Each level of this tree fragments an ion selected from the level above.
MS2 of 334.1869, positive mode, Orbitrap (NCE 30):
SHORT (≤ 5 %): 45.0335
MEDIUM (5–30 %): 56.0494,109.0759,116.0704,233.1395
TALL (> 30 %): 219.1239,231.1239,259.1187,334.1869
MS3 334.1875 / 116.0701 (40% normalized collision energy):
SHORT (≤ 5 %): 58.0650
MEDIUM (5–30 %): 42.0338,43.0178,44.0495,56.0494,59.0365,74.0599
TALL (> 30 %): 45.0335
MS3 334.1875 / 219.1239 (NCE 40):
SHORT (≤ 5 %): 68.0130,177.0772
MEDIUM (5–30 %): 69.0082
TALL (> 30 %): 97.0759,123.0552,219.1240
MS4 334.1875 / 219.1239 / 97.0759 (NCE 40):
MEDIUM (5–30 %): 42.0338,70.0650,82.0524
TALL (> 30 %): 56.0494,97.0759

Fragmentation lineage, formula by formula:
C16H24N5O3+, minus C11H14N4O gives C5H10NO2+
C16H24N5O3+, minus C5H9NO2 gives C11H15N4O+, minus C6H6N2O gives C5H9N2+
{"adduct": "[M+H]+", "formula": "C16H23N5O3", "smiles": "C(C)c1cc(=O)n(CC(=O)NCCOC)c(-n2nc(C)cc2C)n1"}
